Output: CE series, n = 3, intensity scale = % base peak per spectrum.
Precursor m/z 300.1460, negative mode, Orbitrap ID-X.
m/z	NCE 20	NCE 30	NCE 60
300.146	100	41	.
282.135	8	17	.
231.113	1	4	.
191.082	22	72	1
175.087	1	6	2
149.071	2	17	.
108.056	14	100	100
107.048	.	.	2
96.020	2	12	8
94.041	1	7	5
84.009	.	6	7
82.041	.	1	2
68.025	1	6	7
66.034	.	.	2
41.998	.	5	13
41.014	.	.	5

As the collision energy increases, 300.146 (C15H18N5O2-) gives way to 108.056 (C5H6N3-) as the dominant ion.
{"adduct": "[M-H]-", "fragments": "282.135 C15H16N5O-; 191.082 C10H11N2O2-; 149.071 C8H9N2O-; 108.056 C5H6N3-; 96.020 C3H2N3O-; 41.998 CNO-", "formula": "C15H19N5O2", "smiles": "CCc1cnccc1C(=O)NCC1CCC(c2ncn[nH]2)O1"}
